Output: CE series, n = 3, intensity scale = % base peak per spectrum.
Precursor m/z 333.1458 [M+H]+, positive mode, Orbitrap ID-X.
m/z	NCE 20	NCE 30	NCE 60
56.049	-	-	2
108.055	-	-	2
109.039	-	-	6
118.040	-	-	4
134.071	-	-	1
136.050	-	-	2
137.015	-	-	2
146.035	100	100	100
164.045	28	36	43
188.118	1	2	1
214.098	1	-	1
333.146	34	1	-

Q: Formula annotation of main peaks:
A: 146.035 C7H4N3O+
Q: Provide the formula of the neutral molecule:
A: C18H16N6O
Q: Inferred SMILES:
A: c1ccc(-n2nc(C)cc2C)cc1NC(=O)c1cnn2cccnc12
